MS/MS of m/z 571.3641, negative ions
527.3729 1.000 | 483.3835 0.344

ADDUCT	[M-H]-
FORMULA	C34H52O7
PRECURSOR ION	C34H51O7-
FRAGMENTS	527.3729 C33H51O5-, 483.3835 C32H51O3-
CLASS	Prenol lipids / Triterpenoids
NP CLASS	Terpenoids > Triterpenoids
SMILES	C=C(CCC(C)C1CCC2(C)C3=C(CC(O)C12C)C1(C)CCC(OC(=O)CC(=O)O)C(C)(C)C1CC3)C(C)C(=O)O
REPORTED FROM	Piptoporus betulinus
INSTRUMENT	Orbitrap ID-X
COLLISION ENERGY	NCE 20
